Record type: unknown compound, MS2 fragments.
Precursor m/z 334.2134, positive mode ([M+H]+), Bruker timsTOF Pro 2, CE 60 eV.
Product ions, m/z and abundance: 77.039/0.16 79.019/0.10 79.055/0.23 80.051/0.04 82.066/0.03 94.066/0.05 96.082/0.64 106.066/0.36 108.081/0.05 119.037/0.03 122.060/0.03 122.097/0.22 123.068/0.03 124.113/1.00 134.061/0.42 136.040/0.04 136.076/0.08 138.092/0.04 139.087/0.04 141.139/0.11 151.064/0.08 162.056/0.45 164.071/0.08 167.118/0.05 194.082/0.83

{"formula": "C18H27N3O3", "smiles": "CCc1[nH]c(C(=O)NC2CCN3CCCCC23)c(C)c1C(=O)OC", "name": "methyl 2-ethyl-4-methyl-5-[(octahydroindolizin-1-yl)carbamoyl]-1H-pyrrole-3-carboxylate"}
